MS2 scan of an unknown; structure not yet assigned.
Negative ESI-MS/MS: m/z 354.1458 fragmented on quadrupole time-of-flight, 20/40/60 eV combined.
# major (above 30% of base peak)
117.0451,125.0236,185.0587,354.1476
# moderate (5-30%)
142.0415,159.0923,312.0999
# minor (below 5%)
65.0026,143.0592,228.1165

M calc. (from [M-H]-): 354.1458 + 1.0073 = 355.1531 Da
Candidates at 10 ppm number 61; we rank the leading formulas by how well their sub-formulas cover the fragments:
C19H21N3O4 -0.4 ppm, 100%
C12H21N9O2S -2.3 ppm, 100%
C13H22N7O3P +2.5 ppm, 100%
C16H22FN3O5 -3.6 ppm, 100%
C12H18FN9O3 +4.0 ppm, 100%
Tied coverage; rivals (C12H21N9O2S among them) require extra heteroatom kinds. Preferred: C19H21N3O4, -0.4 ppm, RDBE 11.
Peak-by-peak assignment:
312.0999 C16H14N3O4-, loss of propene (C3H6)
159.0923 C10H11N2-, loss of C9H9NO4
125.0236 C6H5O3-, loss of C13H15N3O
117.0451 C7H5N2-, loss of C12H15NO4
Compound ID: methyl 5-({1-[1-(propan-2-yl)-1H-1,3-benzodiazol-2-yl]ethyl}carbamoyl)furan-3-carboxylate; molecular formula C19H21N3O4; SMILES C(C)(NC(=O)c1cc(C(=O)OC)co1)c1nc2ccccc2n1C(C)C
